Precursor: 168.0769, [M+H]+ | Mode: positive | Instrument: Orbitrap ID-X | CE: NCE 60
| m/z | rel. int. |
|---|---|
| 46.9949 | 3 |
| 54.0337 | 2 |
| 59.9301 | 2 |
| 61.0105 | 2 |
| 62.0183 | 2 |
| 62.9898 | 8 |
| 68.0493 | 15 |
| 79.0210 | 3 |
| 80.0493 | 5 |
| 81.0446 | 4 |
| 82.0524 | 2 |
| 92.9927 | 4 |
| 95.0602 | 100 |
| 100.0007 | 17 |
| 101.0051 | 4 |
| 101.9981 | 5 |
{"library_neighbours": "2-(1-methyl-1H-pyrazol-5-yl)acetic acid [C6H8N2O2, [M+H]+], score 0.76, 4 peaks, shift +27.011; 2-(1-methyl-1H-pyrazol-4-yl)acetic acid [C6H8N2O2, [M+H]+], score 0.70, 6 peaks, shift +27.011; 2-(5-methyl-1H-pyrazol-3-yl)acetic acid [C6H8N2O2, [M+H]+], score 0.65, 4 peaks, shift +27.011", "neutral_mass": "167.0695", "candidate_formulas": "C7H9N3O2 (+0.9 ppm)", "formula": "C7H9N3O2", "precursor_ion": "C7H10N3O2+", "fragments": "95.0602 C5H7N2+; 81.0446 C4H5N2+; 80.0493 C5H6N+; 68.0493 C4H6N+", "class": "Carboxylic acids and derivatives / Amino acids, peptides, and analogues", "groups": "carboxylic acid, secondary amine, imidazole", "smiles": "O=C(O)C1Cc2nc[nH]c2CN1", "name": "Spinacine", "reported_from": "Panax ginseng"}
